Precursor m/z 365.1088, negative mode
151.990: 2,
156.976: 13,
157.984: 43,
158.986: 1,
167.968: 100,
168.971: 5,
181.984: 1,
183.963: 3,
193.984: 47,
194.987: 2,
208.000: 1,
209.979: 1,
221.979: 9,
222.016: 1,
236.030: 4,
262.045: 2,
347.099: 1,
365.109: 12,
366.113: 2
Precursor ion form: [M-H]-
Neutral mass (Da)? 366.1169
Candidate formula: C18H23ClN2O2S
For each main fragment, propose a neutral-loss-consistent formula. 236.030 C12H11ClNS-, 221.979 C10H5ClNOS-, 193.984 C9H5ClNS-, 183.963 C7H3ClNOS-, 167.968 C7H3ClNS-, 157.984 C6H5ClNS-, 156.976 C9HOS-
SMILES: CC1CC1CN(C(=O)CC1Sc2ccc(Cl)cc2NC1=O)C(C)C
Instrument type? Bruker timsTOF Pro 2
Energy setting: 40 eV
Collision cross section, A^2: 182.8
